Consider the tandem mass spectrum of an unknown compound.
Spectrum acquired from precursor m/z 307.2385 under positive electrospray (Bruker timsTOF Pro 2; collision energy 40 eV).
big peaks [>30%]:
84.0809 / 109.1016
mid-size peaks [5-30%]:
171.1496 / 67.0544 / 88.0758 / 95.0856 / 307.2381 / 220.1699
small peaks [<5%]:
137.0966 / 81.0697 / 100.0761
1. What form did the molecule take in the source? [M+H]+
2. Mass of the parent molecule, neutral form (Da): 306.2307
3. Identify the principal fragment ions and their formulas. 171.1496 C9H19N2O+; 109.1016 C8H13+; 88.0758 C4H10NO+; 84.0809 C5H10N+; 67.0544 C5H7+
4. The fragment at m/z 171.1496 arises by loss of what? C9H12O
5. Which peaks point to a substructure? 84.0809 = tetrahydropyridinium (piperidine type)
6. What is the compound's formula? C18H30N2O2
7. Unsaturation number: 5
8. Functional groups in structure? amide; tertiary amine; piperidine; morpholine
9. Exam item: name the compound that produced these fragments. 2-{bicyclo[2.2.1]heptan-2-yl}-1-[4-(morpholin-4-yl)piperidin-1-yl]ethan-1-one
10. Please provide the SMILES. O=C(CC1CC2CCC1C2)N1CCC(N2CCOCC2)CC1
